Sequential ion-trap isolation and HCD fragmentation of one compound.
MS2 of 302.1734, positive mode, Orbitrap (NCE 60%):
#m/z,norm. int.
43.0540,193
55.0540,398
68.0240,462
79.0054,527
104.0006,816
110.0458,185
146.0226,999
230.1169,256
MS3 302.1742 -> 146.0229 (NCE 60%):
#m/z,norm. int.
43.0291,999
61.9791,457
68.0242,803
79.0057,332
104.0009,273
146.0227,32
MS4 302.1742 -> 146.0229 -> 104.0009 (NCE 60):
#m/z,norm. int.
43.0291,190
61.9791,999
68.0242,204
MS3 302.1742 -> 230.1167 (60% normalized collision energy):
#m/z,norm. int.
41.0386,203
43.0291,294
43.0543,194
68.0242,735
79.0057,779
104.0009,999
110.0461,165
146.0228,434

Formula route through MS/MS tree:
C13H25ClN5O+ -(C10H20O)-> C3H5ClN5+ -(CH2N2)-> C2H3ClN3+
C13H25ClN5O+ -(C4H8O)-> C9H17ClN5+
Adduct: [M+H]+
Formula: C13H24ClN5O
Smiles: CCCCCCNc1nc(Cl)nc(NC(C)(C)CO)n1
